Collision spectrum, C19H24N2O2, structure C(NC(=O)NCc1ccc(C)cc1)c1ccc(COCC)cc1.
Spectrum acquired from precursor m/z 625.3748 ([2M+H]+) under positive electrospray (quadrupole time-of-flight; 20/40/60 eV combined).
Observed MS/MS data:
strong (>30%): 313.1913 [C19H25N2O2+] 267.1497 [C17H19N2O+] 105.0704 [C8H9+]
medium (5-30%): 224.1436 120.0812 [C8H10N+] 149.0965 [C10H13O+]
weak (<5%): 93.0701 [C7H9+] 163.0864 [C9H11N2O+] 119.0729 [C8H9N+] 91.0543 [C7H7+]
